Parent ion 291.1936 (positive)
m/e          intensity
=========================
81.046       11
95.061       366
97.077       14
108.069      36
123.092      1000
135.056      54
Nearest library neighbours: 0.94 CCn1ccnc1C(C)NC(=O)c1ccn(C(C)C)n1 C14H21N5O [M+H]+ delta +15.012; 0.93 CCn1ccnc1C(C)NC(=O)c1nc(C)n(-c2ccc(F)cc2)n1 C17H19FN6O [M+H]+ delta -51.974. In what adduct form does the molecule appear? [M+H]+. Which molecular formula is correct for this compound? C14H22N6O. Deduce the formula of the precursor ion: C14H23N6O+. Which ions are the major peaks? 135.056 C7H7N2O+; 123.092 C7H11N2+; 95.061 C5H7N2+. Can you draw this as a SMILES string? CCn1ccnc1C(C)NC(=O)c1cc(C(C)(C)N)n[nH]1. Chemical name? 3-(2-aminopropan-2-yl)-N-[1-(1-ethyl-1H-imidazol-2-yl)ethyl]-1H-pyrazole-5-carboxamide. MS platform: Bruker timsTOF Pro 2. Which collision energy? 40 eV. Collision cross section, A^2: 176.4.
